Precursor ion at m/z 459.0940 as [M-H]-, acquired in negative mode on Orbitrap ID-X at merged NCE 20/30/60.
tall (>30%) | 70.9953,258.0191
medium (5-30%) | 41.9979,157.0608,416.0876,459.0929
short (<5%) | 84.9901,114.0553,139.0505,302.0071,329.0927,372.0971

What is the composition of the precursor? C18H18F3N4O5S-
MS2 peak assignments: 416.0876 C17H17F3N3O4S-, 139.0505 C6H7N2O2-, 41.9979 CNO-
What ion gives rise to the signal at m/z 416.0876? C17H17F3N3O4S-
So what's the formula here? C18H19F3N4O5S
Note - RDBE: 10
Tentative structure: Cc1nc(-c2ccc(OC(F)(F)F)cc2)sc1C(=O)NC(CCCNC(N)=O)C(=O)O
